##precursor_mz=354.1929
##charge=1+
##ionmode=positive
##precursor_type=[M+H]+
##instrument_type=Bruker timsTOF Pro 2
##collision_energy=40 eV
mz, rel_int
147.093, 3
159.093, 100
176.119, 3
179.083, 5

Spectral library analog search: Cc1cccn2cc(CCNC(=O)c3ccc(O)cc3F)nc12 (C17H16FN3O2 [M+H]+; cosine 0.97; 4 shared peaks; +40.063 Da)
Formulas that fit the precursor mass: C19H23N5O2 (+1.3 ppm), C17H28N3O3P (-3.4 ppm), C11H28ClN9S (-5.9 ppm), C16H24F5N3 (-9.7 ppm); 34 CHNOPSFCl formulas within 10 ppm
State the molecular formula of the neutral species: C19H23N5O2
Parent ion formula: C19H24N5O2+
Exercise: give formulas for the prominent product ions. 179.083 C9H11N2O2+, 176.119 C10H14N3+, 159.093 C10H11N2+
Propose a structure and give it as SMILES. CC1Cc2c(C(=O)NCCc3nc4ccccc4n3C)n[nH]c2C(C)O1
